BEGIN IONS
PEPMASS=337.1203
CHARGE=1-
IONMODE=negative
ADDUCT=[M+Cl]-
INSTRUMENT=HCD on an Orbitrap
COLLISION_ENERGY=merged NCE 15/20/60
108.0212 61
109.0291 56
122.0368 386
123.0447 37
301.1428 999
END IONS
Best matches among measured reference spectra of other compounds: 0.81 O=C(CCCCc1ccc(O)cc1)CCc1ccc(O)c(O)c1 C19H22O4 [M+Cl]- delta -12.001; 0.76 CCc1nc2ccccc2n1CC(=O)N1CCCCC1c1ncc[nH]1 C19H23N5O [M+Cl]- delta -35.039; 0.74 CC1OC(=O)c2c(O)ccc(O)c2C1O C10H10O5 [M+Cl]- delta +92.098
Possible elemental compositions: C8H20F2N6O4 (-1.7 ppm), C11H19FN6O3 (+2.1 ppm), C18H22O4 (-3.0 ppm); 12 CHNOPSFCl formulas within 5 ppm
Based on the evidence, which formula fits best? C18H22O4
Major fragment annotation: 301.1428 C18H21O4-; 122.0368 C7H6O2-; 108.0212 C6H4O2-
What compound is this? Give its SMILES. CC(Cc1ccc(O)c(O)c1)C(C)Cc1ccc(O)c(O)c1
Compound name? Masoprocol
